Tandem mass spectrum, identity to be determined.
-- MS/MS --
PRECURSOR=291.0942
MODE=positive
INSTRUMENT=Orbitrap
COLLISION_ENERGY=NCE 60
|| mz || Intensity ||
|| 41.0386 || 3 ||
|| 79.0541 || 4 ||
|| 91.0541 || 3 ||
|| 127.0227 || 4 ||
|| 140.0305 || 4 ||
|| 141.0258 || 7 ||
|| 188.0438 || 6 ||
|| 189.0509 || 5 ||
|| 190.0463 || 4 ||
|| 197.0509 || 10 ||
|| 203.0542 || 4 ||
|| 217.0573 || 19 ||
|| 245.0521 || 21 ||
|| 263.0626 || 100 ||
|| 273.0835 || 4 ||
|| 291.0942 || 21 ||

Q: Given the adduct [M+H]+, what is the neutral mass? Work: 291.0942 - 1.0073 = 290.0869 Da.
24 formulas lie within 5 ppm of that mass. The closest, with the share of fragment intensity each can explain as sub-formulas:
C6H14F3N6O2P +0.4 ppm, 96%
C9H20ClFN2O3S +0.7 ppm, 94%
C15H12F2N2O2 +0.8 ppm, 97%
C8H20FN2O4PS +1.3 ppm, 94%
The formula C15H12F2N2O2 best accounts for the observed fragments, at +0.8 ppm and RDBE 10.
Proposed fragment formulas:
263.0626 C13H9F2N2O2+, loss of ethylene (C2H4)
245.0521 C13H7F2N2O+, loss of C2H6O
217.0573 C12H7F2N2+, loss of C3H6O2
203.0542 C12H7F2N+, loss of C3H6NO2
197.0509 C12H6FN2+, loss of C3H7FO2
Q: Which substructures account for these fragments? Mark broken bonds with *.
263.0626 *C1CC(*)c2c1c(C(=O)O)nn2-c1ccc(F)cc1F
The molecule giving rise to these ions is O=C(O)c1nn(-c2ccc(F)cc2F)c2c1C1CCC2C1 (C15H12F2N2O2).
